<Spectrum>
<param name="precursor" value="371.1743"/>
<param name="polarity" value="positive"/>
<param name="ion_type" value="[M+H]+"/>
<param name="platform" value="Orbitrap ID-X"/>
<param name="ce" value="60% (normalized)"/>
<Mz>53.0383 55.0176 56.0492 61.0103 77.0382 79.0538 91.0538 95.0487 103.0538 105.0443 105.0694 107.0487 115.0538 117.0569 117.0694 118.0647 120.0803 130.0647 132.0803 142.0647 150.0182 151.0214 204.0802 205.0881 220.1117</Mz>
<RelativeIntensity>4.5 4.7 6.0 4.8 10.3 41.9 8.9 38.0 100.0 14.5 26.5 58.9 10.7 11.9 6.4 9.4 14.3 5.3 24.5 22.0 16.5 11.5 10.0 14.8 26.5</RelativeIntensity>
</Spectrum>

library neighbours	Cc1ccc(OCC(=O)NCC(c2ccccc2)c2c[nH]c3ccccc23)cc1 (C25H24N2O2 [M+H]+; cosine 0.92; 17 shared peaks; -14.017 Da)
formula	C24H22N2O2
fragments	107.0487 C7H7O+; 105.0694 C8H9+; 103.0538 C8H7+; 95.0487 C6H7O+; 79.0538 C6H7+
rdbe	15
groups	amide; benzene ring; indole
smiles	N(CC(c1ccccc1)c1c[nH]c2ccccc12)C(=O)COc1ccccc1
